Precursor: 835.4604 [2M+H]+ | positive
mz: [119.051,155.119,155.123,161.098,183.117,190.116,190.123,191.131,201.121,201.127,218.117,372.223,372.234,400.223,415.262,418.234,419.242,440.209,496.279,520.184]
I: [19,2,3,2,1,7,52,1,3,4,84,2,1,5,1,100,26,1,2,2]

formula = C22H31N3O5
fragments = 418.234 C22H32N3O5+; 400.223 C22H30N3O4+; 218.117 C13H16NO2+; 190.123 C12H16NO+; 119.051 C8H7O+
groups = carboxylic acid, amide, lactam, benzene ring
smiles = Cc1ccc(C(=O)NC(C(=O)NC2CCN(C(C(=O)O)C(C)C)C2=O)C(C)C)cc1
instrument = Bruker timsTOF Pro 2
collision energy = stepped 20/40/60 eV
ccs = 282.2
